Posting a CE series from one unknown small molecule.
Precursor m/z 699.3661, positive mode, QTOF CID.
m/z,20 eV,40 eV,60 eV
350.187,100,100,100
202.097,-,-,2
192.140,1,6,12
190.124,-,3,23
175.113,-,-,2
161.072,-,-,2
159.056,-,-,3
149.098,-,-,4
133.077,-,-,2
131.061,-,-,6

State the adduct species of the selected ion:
[2M+H]+
Chemical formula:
C21H23N3O2
Best-matching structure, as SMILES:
COc1ccc2c(c1)CC(C)N(C(=O)Cc1c[nH]c3ncccc13)C2C
